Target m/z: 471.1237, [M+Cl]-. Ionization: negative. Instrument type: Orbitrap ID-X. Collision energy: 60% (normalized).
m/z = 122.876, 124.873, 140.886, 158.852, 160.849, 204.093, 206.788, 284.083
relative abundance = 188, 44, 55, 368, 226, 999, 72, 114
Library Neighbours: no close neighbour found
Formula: C23H21FN4O4
Rdbe: 15
